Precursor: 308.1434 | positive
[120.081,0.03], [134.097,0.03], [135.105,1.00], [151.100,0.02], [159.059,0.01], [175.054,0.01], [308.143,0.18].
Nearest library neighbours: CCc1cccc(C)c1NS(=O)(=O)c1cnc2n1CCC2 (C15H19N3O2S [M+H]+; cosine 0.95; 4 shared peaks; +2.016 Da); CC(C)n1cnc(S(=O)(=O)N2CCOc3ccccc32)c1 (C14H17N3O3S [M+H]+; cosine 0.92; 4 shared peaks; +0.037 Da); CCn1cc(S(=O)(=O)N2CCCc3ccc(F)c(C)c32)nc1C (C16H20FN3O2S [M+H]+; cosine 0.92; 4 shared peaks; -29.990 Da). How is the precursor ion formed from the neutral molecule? [M+H]+. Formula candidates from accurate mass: C8H21N9S2 (0.0 ppm), C13H15F2N7 (+1.4 ppm), C15H21N3O2S (+2.2 ppm), C17H22ClNO2 (+7.2 ppm); 30 CHNOPSFCl formulas within 10 ppm. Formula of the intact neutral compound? C15H21N3O2S. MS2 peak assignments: 135.105 C9H13N+. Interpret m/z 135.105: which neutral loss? C6H9N2O2S. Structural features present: aniline nitrogen, sulfonamide, benzene ring, imidazole. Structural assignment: CCn1cc(S(=O)(=O)N(C)c2cc(C)ccc2C)nc1C. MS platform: Bruker timsTOF Pro 2. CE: 20 eV. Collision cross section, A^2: 172.6.
